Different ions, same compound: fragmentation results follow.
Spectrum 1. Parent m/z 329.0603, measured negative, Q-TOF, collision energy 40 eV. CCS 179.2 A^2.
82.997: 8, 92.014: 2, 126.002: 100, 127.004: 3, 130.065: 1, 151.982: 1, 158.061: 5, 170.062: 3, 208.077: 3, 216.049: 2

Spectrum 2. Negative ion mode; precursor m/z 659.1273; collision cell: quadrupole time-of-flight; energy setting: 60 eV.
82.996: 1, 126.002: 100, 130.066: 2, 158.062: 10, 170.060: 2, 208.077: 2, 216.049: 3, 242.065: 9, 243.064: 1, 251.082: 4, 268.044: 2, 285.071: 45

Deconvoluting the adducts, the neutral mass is 330.0676 from 329.0603 as [M-H]-, 330.0673 from 659.1273 as [2M-H]-.
From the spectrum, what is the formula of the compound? C16H14N2O4S
Q: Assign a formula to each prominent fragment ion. from the [M-H]- precursor, 170.062 C11H8NO-, 158.061 C10H8NO-, 126.002 C5H4NOS-, 82.997 C4H3S-
Which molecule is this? 2-(5-carbamoylthiophene-2-carbonyl)-1,2,3,4-tetrahydroisoquinoline-3-carboxylic acid
Elucidated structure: NC(=O)c1ccc(C(=O)N2Cc3ccccc3CC2C(=O)O)s1
